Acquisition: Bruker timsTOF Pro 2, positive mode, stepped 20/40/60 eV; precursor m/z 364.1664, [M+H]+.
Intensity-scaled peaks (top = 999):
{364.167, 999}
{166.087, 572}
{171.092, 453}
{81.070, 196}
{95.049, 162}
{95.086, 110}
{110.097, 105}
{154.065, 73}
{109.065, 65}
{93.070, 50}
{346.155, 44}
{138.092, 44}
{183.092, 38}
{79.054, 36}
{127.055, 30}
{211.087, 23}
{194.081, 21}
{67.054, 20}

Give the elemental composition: C21H21N3O3. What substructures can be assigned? amide; imide; benzene ring; pyridine. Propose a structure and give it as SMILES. c1ccccc1-c1ccc(NC(=O)CN2C(=O)C3CCCCC3C2=O)nc1.
